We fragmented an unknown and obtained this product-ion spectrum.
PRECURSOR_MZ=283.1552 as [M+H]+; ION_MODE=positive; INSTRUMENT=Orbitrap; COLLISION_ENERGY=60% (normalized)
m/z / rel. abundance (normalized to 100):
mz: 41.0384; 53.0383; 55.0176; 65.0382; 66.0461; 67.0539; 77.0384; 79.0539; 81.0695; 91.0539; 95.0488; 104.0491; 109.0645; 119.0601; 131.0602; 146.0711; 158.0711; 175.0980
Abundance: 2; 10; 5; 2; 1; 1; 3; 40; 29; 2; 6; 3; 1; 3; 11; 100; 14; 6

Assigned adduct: [M+H]+. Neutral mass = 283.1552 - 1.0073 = 282.1479 Da.
10 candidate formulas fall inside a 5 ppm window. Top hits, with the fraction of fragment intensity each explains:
C16H18N4O -0.5 ppm, 100%
C16H26S2 +1.2 ppm, 38%
C15H22O5 +4.3 ppm, 43%
C13H19FN4O2 -4.5 ppm, 94%
C9H15FN10 +5.0 ppm, 95%
For C16H18N4O, m/z 95.0488 corresponds to C6H7O+; C9H15FN10 offers no such fragment.
Scoring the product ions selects C16H18N4O (mass error -0.5 ppm, RDBE 10).
Observed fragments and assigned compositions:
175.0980 C9H11N4+, loss of C7H8O
158.0711 C9H8N3+, loss of C7H11NO
146.0711 C8H8N3+, loss of C8H11NO
104.0491 C7H6N+, loss of C9H13N3O
95.0488 C6H7O+, loss of C10H12N4
81.0695 C6H9+, loss of C10H10N4O
79.0539 C6H7+, loss of C10H12N4O
55.0176 C3H3O+, loss of C13H16N4
53.0383 C4H5+, loss of C12H14N4O
Product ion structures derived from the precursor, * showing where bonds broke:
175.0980 *NCc1nncn1-c1ccccc1
158.0711 *Cc1nncn1-c1ccccc1
146.0711 *c1nncn1-c1ccccc1
81.0695 *C1CC12CCC2
Formula C16H18N4O - structure O=C(NCc1nncn1-c1ccccc1)C1CC12CCC2.
